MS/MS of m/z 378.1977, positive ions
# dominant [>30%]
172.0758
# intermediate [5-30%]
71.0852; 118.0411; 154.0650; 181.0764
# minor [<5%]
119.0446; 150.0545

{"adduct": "[M+H-2H2O]+", "formula": "C21H28BN3O5", "smiles": "CC(C)CC(NC(=O)C(NC(=O)c1cccc(-c2ccccc2)n1)C(C)O)B(O)O", "name": "Delanzomib", "instrument": "Orbitrap ID-X", "collision_energy": "NCE 60"}
